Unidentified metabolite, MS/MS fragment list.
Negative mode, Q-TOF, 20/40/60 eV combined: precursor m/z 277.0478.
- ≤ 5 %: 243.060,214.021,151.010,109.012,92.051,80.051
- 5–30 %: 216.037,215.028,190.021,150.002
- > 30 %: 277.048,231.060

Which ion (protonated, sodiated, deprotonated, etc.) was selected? [M-H]-. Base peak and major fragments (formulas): 243.060 C13H11N2OS-; 231.060 C12H11N2OS-; 216.037 C11H8N2OS-; 215.028 C11H7N2OS-; 190.021 C9H6N2OS-. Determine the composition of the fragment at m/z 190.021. C9H6N2OS-. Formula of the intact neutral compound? C13H14N2OS2. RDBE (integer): 8. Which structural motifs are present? thioether, thiophene, pyrimidine. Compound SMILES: C1CSCc2sc3nc(C4CC4C)[nH]c(=O)c3c21.
